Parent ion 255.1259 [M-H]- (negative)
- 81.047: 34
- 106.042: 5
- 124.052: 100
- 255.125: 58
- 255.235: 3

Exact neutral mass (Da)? 256.1324
Deduce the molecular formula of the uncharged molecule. C14H16N4O
What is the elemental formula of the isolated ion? C14H15N4O-
Which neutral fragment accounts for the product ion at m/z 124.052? C9H9N
What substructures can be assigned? amide, primary amine, benzene ring, imidazole
Structure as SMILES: Cc1nc(C(=O)NC2Cc3ccccc3C2N)c[nH]1
Instrument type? Bruker timsTOF Pro 2
Collision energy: stepped 20/40/60 eV
Collision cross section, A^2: 166.6
